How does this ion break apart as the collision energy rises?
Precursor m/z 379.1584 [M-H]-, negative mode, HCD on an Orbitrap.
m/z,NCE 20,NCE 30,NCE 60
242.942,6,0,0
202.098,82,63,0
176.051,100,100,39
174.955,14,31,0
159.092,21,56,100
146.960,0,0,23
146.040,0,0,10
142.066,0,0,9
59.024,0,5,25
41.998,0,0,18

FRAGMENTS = 202.098 C11H12N3O-, 59.024 CH3N2O-, 41.998 CNO-
FORMULA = C21H21FN4O2
SMILES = O=C(NCCc1c[nH]c2ccccc12)NC1CC(=O)N(c2ccc(F)cc2)C1
